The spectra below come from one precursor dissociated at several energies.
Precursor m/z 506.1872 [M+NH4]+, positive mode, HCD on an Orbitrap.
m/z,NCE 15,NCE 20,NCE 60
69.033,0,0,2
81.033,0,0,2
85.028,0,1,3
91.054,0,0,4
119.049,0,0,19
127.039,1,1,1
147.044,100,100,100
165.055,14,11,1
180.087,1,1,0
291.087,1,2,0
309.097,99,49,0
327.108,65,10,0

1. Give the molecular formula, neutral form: C21H28O13
2. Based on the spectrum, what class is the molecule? Cinnamic acids and derivatives / Hydroxycinnamic acids and derivatives
3. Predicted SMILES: O=C(C=Cc1ccc(O)cc1)OCC1OC(OC2(CO)OC(CO)C(O)C2O)C(O)C(O)C1O
